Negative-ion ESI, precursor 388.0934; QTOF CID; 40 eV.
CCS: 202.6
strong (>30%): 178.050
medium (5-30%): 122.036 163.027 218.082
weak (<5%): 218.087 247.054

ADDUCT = [M-H]-
CANDIDATE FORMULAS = C12H25FN3O4PS2 (-0.4 ppm), C13H17ClFN7O4 (-2.0 ppm), C17H11N9O3 (+5.6 ppm), C20H20ClNO5 (-6.0 ppm), C18H25Cl2NO2S (+6.1 ppm); 150 CHNOPSFCl formulas within 10 ppm
FORMULA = C20H20ClNO5
PRECURSOR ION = C20H19ClNO5-
FRAGMENTS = 218.082 C12H12NO3-, 178.050 C9H8NO3-, 163.027 C8H5NO3-
SMILES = COc1cc(C(=O)N2CCC(C(=O)O)C2)ccc1OCc1ccc(Cl)cc1
NAME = 1-{4-[(4-chlorophenyl)methoxy]-3-methoxybenzoyl}pyrrolidine-3-carboxylic acid
